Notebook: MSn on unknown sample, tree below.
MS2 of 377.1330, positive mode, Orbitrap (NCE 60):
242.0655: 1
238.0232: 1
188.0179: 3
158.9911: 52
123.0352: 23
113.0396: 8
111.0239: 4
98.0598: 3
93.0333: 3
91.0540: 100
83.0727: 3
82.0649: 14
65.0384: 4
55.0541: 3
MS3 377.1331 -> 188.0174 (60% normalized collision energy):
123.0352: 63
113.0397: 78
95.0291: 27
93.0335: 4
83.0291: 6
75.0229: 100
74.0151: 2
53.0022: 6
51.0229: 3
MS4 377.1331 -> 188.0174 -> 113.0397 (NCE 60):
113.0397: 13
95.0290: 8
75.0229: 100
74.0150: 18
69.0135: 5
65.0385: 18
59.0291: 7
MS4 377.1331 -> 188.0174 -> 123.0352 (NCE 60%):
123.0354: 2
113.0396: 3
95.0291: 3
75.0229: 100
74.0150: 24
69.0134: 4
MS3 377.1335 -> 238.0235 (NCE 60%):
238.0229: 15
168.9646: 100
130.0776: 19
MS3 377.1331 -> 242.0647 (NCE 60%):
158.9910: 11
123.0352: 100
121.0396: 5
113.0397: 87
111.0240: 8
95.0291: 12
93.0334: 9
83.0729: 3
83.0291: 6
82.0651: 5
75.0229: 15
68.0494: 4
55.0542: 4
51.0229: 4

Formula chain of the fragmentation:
C19H22FN2O3S+ -(C12H15NO)-> C7H7FNO2S+
C19H22FN2O3S+ -(C8H9NO)-> C11H13FNO2S+
How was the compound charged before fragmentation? [M+H]+. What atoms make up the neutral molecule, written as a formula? C19H21FN2O3S. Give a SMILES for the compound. O=C(NCc1ccccc1)C1CCN(S(=O)(=O)c2ccccc2F)CC1.
